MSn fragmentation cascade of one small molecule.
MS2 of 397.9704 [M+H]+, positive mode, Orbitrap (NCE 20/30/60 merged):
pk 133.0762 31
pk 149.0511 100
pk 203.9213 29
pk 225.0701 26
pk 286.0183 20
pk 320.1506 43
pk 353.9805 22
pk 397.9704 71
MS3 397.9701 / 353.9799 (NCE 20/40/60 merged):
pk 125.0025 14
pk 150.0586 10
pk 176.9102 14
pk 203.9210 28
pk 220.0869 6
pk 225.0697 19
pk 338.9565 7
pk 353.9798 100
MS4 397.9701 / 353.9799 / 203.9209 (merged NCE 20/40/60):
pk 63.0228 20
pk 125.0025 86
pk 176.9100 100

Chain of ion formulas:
C15H11BrClFN3O2+, minus CO2 gives C14H11BrClFN3+, minus C8H7FN2 gives C6H4BrClN+
Q: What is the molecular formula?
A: C15H10BrClFN3O2
Q: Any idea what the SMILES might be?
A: O=C(O)c1cc2c(ncn2C)c(F)c1Nc1ccc(Br)cc1Cl
